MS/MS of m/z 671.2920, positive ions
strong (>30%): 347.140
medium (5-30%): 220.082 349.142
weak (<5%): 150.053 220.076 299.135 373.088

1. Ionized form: [2M+Na]+
2. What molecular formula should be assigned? C16H24N2O3S
3. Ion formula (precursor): C32H48N4NaO6S2+
4. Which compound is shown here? 1-{[3-methoxy-4-(methylsulfanyl)phenyl]methyl}-1-methyl-3-[(oxolan-2-yl)methyl]urea
5. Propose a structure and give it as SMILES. COc1cc(CN(C)C(=O)NCC2CCCO2)ccc1SC
6. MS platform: Bruker timsTOF Pro 2
7. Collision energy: 60 eV
8. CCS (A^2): 250.4
